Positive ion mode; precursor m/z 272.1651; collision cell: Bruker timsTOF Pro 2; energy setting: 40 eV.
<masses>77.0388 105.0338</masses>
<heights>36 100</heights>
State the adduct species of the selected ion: [M+H-NH3]+
What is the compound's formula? C17H24N2O2
Any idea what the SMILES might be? NC(=O)CN(CCC1CCCCC1)C(=O)c1ccccc1
